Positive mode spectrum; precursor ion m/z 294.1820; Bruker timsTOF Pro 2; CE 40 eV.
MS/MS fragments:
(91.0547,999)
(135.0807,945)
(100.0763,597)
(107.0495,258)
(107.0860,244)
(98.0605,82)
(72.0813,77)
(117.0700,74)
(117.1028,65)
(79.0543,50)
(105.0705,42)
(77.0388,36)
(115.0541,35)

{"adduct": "[M+H]+", "formula": "C15H23N3O3", "smiles": "c1ccc(OCC)c(CNC(=O)NCC(C)(C)C(N)=O)c1", "name": "3-({[(2-ethoxyphenyl)methyl]carbamoyl}amino)-2,2-dimethylpropanamide"}
